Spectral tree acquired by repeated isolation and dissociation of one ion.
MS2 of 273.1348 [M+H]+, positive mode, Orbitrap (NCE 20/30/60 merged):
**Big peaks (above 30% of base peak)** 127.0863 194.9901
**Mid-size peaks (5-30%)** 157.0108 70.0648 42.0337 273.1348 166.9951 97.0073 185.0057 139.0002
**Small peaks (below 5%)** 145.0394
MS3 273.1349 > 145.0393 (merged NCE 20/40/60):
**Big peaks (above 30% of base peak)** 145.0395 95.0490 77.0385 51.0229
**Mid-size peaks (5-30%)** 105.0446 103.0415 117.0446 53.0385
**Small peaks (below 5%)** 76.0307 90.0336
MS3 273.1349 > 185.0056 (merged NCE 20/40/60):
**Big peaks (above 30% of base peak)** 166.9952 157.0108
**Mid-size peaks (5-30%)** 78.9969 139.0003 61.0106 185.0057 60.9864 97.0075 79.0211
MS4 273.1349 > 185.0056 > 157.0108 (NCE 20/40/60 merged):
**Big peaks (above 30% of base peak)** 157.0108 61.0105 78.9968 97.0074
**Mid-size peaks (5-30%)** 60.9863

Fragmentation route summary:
C14H17N4O2+ -(C6H12N2O)-> C8H5N2O+
FORMULA	C14H16N4O2
SMILES	CC1CN(c2nc(-c3ccccc3)no2)CC(=O)N1C
